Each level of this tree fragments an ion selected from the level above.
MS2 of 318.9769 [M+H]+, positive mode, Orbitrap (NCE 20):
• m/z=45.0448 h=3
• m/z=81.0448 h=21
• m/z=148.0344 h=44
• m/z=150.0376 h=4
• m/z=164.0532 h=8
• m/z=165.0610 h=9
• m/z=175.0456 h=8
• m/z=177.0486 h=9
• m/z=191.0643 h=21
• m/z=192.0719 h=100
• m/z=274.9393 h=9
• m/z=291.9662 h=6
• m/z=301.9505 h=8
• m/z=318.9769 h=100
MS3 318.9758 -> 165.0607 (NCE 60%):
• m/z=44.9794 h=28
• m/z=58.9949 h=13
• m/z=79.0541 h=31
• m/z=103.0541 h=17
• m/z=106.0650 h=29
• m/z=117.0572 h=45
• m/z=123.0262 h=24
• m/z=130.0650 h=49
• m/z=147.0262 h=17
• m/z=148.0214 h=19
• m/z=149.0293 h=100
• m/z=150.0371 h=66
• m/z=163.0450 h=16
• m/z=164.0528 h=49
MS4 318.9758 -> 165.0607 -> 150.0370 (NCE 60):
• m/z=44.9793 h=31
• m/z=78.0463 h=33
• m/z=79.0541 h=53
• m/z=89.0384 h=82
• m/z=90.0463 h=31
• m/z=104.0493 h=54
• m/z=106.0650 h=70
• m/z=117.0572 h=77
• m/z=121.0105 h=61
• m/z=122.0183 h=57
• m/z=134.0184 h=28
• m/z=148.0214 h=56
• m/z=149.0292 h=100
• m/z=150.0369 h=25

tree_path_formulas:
C10H12IN2S+ -(CHIN)-> C9H11NS+ -(CH3)-> C8H8NS+
{"formula": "C10H11IN2S", "smiles": "Cc1sc(C)c(C2C=CNC=N2)c1I"}
